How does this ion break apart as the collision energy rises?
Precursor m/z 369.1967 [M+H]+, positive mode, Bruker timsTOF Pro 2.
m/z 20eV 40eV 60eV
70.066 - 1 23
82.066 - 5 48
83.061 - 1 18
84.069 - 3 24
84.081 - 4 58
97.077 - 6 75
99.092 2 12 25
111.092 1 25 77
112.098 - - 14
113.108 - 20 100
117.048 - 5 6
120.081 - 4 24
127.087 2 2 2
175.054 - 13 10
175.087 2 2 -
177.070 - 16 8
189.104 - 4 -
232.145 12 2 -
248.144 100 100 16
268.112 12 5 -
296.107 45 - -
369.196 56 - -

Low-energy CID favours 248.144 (C10H22N3O2S+), whereas high-energy CID favours 113.108 (C6H13N2+).
{"fragments": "296.107 C13H18N3O3S+, 268.112 C12H18N3O2S+, 248.144 C10H22N3O2S+, 232.145 C13H18N3O+, 120.081 C8H10N+, 113.108 C6H13N2+, 111.092 C6H11N2+, 99.092 C5H11N2+", "formula": "C17H28N4O3S", "smiles": "CCN(CC)S(=O)(=O)N1CCN(C(C)C(=O)Nc2ccccc2)CC1"}
